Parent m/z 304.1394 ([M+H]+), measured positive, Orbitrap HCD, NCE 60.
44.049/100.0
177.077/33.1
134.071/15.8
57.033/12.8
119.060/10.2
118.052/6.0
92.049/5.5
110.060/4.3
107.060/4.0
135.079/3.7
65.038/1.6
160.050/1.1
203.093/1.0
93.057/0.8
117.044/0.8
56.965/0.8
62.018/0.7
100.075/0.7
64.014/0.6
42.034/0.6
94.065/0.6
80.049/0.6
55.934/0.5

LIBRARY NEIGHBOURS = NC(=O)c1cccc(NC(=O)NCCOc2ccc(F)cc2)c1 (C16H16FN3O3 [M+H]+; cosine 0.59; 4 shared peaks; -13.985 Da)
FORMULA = C14H17N5O3
SMILES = CCC(=O)NC(C)C(=O)Nc1cccc(-c2n[nH]c(=O)[nH]2)c1
